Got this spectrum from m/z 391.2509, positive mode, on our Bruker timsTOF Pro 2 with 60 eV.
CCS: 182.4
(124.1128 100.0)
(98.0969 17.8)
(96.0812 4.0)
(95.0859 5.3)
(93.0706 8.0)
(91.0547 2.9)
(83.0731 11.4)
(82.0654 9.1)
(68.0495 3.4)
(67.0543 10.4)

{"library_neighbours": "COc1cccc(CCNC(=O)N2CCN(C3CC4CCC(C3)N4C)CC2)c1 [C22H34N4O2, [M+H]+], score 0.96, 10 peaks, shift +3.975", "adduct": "[M+H]+", "formula": "C21H31FN4O2", "diagnostic_ions": "91.0547 = benzyl/tropylium", "groups": "methoxy, tertiary amine, urea, benzene ring, piperidine, piperazine, pyrrolidine", "smiles": "COc1ccc(CNC(=O)N2CCN(C3CC4CCC(C3)N4C)CC2)cc1F", "name": "N-[(3-fluoro-4-methoxyphenyl)methyl]-4-{8-methyl-8-azabicyclo[3.2.1]octan-3-yl}piperazine-1-carboxamide"}
